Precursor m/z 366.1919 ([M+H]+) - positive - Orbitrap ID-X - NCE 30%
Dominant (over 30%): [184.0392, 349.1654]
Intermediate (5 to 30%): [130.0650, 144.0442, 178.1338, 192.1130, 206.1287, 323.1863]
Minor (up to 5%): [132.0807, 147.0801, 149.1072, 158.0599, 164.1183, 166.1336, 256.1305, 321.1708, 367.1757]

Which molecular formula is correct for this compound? C20H23N5O2. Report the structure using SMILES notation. Cc1cc(C2CCCN(C(=O)Cn3cc(C(N)=O)c4ccccc43)C2)n[nH]1.
